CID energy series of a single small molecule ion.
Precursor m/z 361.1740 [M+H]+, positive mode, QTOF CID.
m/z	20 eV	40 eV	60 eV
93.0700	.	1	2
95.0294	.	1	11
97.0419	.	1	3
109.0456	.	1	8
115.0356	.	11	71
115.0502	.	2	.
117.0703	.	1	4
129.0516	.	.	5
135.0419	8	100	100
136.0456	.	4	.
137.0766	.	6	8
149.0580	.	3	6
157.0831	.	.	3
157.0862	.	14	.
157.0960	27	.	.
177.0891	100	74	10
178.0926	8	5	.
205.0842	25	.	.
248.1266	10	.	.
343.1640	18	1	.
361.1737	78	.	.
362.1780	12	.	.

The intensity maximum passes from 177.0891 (C9H12F3+) at low energy to 135.0419 (C6H6F3+) at high energy.
fragments	343.1640 C17H22F3N2O2+, 248.1266 C12H17F3NO+, 205.0842 C10H12F3O+, 177.0891 C9H12F3+, 157.0960 C7H13N2O2+, 135.0419 C6H6F3+, 115.0356 C6H5F2+
formula	C17H23F3N2O3
smiles	CC(C)N1C(=O)CC(NC(=O)C2C3CCC(CC3)C2C(F)(F)F)C1=O
name	rac-(2R,3R)-N-[2,5-dioxo-1-(propan-2-yl)pyrrolidin-3-yl]-3-(trifluoromethyl)bicyclo[2.2.2]octane-2-carboxamide
